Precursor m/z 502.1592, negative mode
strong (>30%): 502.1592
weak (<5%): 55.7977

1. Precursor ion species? [M-H]-
2. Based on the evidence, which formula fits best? C26H20F3N7O
3. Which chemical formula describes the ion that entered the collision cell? C26H19F3N7O-
4. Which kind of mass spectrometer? Orbitrap ID-X
5. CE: NCE 20
